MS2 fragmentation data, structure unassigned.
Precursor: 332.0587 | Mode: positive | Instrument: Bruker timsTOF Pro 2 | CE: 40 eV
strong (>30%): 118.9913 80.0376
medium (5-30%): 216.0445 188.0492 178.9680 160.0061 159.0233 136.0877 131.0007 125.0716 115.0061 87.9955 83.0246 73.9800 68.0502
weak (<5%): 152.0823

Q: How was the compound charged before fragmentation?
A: [M+H]+
Q: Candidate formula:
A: C11H14ClN5O3S
Q: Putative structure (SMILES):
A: Cc1noc(C2CCN(S(=O)(=O)c3c(Cl)cnn3C)C2)n1
